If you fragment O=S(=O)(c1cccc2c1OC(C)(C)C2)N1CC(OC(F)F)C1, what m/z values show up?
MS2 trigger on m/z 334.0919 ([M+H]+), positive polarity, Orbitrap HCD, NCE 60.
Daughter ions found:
79.0543 11
91.0544 100
107.0494 15
117.0702 26
119.0859 48
131.0495 19
132.0574 16
146.0731 10
